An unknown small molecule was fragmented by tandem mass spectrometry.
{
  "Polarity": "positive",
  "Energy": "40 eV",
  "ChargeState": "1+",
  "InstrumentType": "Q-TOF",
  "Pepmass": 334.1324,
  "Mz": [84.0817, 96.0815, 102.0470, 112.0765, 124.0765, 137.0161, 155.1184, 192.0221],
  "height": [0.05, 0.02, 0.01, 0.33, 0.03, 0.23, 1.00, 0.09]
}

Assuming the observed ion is [M+H]+, M is 334.1324 - 1.0073 = 333.1251 Da.
Elemental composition C17H20ClN3O2 (+2.2 ppm, RDBE 9), picked from 59 formulas within 10 ppm.
Annotated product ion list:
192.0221 C10H7ClNO+, loss of C7H14N2O
155.1184 C8H15N2O+, loss of C9H6ClNO
124.0765 C7H10NO+, loss of C10H11ClN2O
112.0765 C6H10NO+, loss of C11H11ClN2O
84.0817 C5H10N+, loss of C12H11ClN2O2; tetrahydropyridinium (piperidine type)
Fragmentation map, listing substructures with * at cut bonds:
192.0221 *Cc1ncc(-c2cccc(Cl)c2)o1
155.1184 *CN1CCCC(C(=O)NC)C1
124.0765 *CN1CCCC(C(*)=O)C1
84.0817 *C1CCCN(*)C1
Formula C17H20ClN3O2 - structure CNC(=O)C1CCCN(Cc2ncc(-c3cccc(Cl)c3)o2)C1.
